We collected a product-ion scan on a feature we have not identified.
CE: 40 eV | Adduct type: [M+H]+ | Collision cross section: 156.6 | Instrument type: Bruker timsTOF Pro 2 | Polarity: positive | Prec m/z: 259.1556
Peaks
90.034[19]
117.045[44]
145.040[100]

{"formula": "C14H18N4O", "smiles": "c1cc(C(=O)N2CCN(C)CC2C)c2[nH]ncc2c1"}
